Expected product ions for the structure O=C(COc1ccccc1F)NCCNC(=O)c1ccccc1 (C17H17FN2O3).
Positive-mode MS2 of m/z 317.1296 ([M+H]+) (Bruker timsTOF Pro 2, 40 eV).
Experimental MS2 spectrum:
{"x": [77.039, 84.068, 85.052, 105.034, 125.040, 148.076, 195.093, 196.077],
 "ab": [37, 13, 9, 100, 2, 13, 3, 2]}
